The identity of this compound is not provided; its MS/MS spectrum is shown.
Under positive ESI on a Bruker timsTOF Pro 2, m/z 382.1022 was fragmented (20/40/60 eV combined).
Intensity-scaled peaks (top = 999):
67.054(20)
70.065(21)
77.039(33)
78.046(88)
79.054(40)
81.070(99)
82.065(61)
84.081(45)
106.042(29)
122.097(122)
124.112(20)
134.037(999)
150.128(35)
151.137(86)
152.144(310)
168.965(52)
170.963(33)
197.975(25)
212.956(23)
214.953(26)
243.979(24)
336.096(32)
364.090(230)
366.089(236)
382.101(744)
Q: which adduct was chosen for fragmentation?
[M+H]+
Which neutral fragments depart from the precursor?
H2O (water) to 364.090
Do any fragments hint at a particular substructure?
84.081 = tetrahydropyridinium (piperidine type)
Elemental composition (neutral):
C18H24BrNO3
Structural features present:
carboxylic acid, alcohol, tertiary amine, benzene ring, piperidine, aryl bromide
Please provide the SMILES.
O=C(O)C(c1ccccc1Br)N1CCC(O)C(C2CCCC2)C1
